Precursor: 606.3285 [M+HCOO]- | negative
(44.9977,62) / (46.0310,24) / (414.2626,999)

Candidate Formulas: C31H47NO8 (+0.2 ppm), C27H51F4NO2S2 (+1.0 ppm), C24H45ClFN9O3 (-2.7 ppm), C25H48F4N3O4P (-2.8 ppm), C21H49Cl2N9O4 (+3.3 ppm); 91 CHNOPSFCl formulas within 5 ppm
Formula: C31H47NO8
Rdbe: 9
Class: Sesquiterpenoids
Name: 3'-Deoxytalopiericidin A1
Smiles: CC=C(C)C(O)C(C)C=C(C)C=CCC(C)=CCc1nc(OC)c(OC)c(OC2OC(C)C(O)C(O)C2O)c1C
Instrument: Orbitrap ID-X
Collision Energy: NCE 15%
